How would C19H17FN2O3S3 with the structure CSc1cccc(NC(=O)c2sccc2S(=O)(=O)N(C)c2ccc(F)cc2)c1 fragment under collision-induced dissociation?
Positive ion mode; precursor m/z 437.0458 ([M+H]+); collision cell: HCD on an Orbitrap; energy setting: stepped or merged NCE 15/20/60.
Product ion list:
**high, 30-100%** 125.0632, 201.0243, 311.9817
**mid, 5-30%** 124.0554, 126.0708, 219.0148, 232.9965, 298.0003, 437.0463
**low, 0-5%** 140.0510, 189.0241, 248.0195
